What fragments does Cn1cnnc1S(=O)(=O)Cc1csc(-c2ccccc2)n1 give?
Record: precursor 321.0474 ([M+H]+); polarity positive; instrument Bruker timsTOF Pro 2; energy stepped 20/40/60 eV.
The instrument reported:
strong (>30%): 174.038 [C10H8NS+] 257.087
medium (5-30%): 70.996 104.050 121.064 321.048 [C13H13N4O2S2+]
